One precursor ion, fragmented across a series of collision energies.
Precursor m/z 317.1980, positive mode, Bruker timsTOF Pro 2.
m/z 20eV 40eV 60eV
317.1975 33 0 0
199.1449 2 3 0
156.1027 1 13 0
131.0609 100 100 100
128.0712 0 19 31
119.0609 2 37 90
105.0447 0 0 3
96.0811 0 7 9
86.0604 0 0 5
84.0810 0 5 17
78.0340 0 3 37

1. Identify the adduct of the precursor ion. [M+H]+
2. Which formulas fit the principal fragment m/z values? 156.1027 C8H14NO2+; 131.0609 C8H7N2+; 128.0712 C6H10NO2+; 119.0609 C7H7N2+; 84.0810 C5H10N+; 78.0340 C5H4N+
3. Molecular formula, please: C17H24N4O2
4. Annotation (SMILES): CCOC(=O)N(C)C1CCN(Cc2cnc3ccccn23)CC1
